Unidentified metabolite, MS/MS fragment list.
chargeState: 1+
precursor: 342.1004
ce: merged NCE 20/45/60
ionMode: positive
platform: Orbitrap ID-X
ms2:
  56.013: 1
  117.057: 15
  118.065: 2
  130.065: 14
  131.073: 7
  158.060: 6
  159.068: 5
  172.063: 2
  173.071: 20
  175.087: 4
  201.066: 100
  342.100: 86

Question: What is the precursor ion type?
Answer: [M+H]+
Question: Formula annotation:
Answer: C18H16ClN3O2
Question: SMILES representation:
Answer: O=C(NCc1ccc(Cl)cc1)NCc1ccc(-c2ccoc2)nc1
